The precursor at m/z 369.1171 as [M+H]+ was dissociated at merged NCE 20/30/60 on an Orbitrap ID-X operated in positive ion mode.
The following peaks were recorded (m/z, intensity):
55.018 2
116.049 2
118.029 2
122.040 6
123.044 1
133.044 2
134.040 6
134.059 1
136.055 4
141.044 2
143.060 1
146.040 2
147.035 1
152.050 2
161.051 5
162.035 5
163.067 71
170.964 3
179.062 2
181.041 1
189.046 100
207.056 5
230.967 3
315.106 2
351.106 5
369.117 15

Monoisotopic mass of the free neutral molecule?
368.1085
For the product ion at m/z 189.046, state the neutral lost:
C9H9FN2O
What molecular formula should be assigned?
C19H14F2N4O2
Canonical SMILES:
C=CC(=O)Nc1cc(NC(=O)c2cnn(-c3ccccc3F)c2)ccc1F
